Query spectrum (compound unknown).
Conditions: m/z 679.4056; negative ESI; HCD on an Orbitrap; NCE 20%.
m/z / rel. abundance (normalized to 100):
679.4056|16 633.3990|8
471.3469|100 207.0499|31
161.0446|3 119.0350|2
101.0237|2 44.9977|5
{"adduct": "[M+HCOO]-", "formula": "C36H58O9", "smiles": "CC1(C)CCC2(C(=O)OC3OC(CO)C(O)C(O)C3O)CCC3(C)C(=CCC4C5(C)CCC(O)C(C)(CO)C5CCC43C)C2C1"}
